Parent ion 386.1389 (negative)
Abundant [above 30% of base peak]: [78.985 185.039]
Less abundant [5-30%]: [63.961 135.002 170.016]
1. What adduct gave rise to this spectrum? [M+HCOO]-
2. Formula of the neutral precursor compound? C15H23N3O4S
3. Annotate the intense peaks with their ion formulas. 185.039 C7H9N2O2S-; 78.985 CH3O2S-; 63.961 O2S-
4. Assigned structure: COCC1(CNC(=O)NCc2ncccc2S(C)(=O)=O)CCC1
5. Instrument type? Bruker timsTOF Pro 2
6. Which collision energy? 40 eV
7. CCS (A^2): 199.8
